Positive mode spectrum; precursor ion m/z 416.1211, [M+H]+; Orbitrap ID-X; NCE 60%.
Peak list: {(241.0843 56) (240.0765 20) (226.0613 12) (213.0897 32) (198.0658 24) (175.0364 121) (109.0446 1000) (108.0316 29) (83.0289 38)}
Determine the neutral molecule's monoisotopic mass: 415.1144
Formula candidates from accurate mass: C11H14F5N9O3 (-0.4 ppm), C21H16F3N3O3 (-1.3 ppm), C13H18ClF4N7O2 (-2.0 ppm), C12H19F2N5O9 (-3.0 ppm); 98 CHNOPSFCl formulas within 5 ppm
Suggest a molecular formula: C21H16F3N3O3
Translate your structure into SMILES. COc1cccc(-c2cc3c(=O)n(Cc4ccccc4OC(F)(F)F)ccn3n2)c1
Common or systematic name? 2-(3-methoxyphenyl)-5-{[2-(trifluoromethoxy)phenyl]methyl}-4H,5H-pyrazolo[1,5-a]pyrazin-4-one
